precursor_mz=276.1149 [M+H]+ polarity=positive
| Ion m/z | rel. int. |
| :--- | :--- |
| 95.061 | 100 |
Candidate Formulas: C7H14FN9S (-0.2 ppm), C11H15F2N3O3 (-1.9 ppm), C14H14FN3O2 (+2.2 ppm), C9H20F2NO4P (-7.9 ppm); 22 CHNOPSFCl formulas within 10 ppm
Formula: C14H14FN3O2
Precursor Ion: C14H15FN3O2+
Smiles: c1(CC(=O)N2CCOc3ccc(F)cc32)ccn(C)n1
Instrument: Bruker timsTOF Pro 2
Collision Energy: 60 eV
Ccs: 162.4
